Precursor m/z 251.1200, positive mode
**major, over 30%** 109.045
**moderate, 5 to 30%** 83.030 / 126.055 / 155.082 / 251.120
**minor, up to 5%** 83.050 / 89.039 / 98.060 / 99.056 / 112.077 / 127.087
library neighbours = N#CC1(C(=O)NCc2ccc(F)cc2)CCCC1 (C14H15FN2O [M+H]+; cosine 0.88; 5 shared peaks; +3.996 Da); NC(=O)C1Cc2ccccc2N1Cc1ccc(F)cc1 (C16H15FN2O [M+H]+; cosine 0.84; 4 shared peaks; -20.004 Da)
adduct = [M+H]+
neutral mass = 250.1118
candidate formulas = C12H20ClFO2 (-3.4 ppm), C13H15FN2O2 (+3.9 ppm), C13H18N2OS (-5.0 ppm), C16H14N2O (+8.4 ppm); 12 CHNOPSFCl formulas within 10 ppm
formula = C13H15FN2O2
smiles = CC1NC(=O)N(Cc2ccccc2F)C(=O)C1C
instrument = Bruker timsTOF Pro 2
collision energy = stepped 20/40/60 eV
